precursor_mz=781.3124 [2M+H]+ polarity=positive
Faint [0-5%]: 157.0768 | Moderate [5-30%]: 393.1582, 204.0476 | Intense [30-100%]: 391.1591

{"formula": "C22H22N4OS", "fragments": "391.1591 C22H23N4OS+; 204.0476 C11H10NOS+; 157.0768 C10H9N2+", "smiles": "Cc1cc(C)c2c(C)c(C(=O)N(C)Cc3cnn(-c4ccccc4)c3)sc2n1", "name": "N,3,4,6-tetramethyl-N-[(1-phenyl-1H-pyrazol-4-yl)methyl]thieno[2,3-b]pyridine-2-carboxamide", "instrument": "Bruker timsTOF Pro 2", "collision_energy": "stepped 20/40/60 eV", "ccs": "271.2"}
